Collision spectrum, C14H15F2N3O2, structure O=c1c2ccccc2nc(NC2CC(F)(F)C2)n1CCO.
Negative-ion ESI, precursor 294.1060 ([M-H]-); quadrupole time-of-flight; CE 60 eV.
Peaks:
minor, ≤ 5 %: m/z 66.0351 [C4H4N-] / 91.0305 / 115.0298 [C7H3N2-] / 117.0449 [C7H5N2-] / 132.0321 / 174.0444 / 186.0674 [C10H8N3O-] / 187.0503 [C10H7N2O2-]
moderate, 5–30 %: m/z 116.0371 [C7H4N2-] / 118.0292 / 145.0404 [C8H5N2O-] / 184.0514 [C10H6N3O-]
major, > 30 %: m/z 161.0359
Collision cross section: 163.7
